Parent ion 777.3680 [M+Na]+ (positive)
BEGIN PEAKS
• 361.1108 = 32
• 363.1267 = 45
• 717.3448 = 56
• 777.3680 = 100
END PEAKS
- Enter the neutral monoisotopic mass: 754.3776
- What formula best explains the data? C38H58O15
- Give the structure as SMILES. COC1C(O)C(C)OC(OC2C(CO)OC(OC3CC4CCC5C(CCC6(C)C(C7=CC(=O)OC7)CCC56O)C4(C)C(OC(C)=O)C3)C(O)C2O)C1O
- MS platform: Orbitrap ID-X, MSn scans merged into one pseudo-MS2
- Collision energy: NCE 20/40/45/60 merged
